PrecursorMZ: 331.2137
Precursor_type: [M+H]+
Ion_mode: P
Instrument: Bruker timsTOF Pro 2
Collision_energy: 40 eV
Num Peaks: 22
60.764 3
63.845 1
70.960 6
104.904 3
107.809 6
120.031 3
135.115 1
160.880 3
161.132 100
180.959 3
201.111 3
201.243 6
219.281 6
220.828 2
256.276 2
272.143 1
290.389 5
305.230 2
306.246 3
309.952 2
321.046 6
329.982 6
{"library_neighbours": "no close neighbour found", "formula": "C18H26N4O2", "precursor_ion": "C18H27N4O2+", "fragments": "161.132 C12H17+", "smiles": "Cc1noc(C(C)NC(=O)NC(C)c2ccc(C(C)(C)C)cc2)n1"}
